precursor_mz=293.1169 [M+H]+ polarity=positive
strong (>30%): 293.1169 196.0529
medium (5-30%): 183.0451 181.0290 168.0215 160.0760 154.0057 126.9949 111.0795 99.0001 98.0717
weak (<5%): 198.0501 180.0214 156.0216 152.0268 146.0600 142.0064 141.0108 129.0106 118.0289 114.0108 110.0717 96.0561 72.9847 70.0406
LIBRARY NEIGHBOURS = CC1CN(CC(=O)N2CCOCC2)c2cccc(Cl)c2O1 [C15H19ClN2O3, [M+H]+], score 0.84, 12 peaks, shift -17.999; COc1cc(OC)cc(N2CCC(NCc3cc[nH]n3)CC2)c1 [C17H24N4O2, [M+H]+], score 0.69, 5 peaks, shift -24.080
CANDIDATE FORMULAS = C14H17ClN4O (+1.8 ppm), C9H17FN6O2S (-7.4 ppm), C7H11F3N10 (-8.2 ppm); 41 CHNOPSFCl formulas within 10 ppm
FORMULA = C14H17ClN4O
FRAGMENTS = 196.0529 C10H11ClNO+; 168.0215 C8H7ClNO+; 154.0057 C7H5ClNO+; 126.9949 C6H4ClO+; 99.0001 C5H4Cl+
SMILES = CCn1nncc1CN1CC(C)Oc2c(Cl)cccc21
INSTRUMENT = Bruker timsTOF Pro 2
COLLISION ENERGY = 20/40/60 eV combined
CCS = 170.6
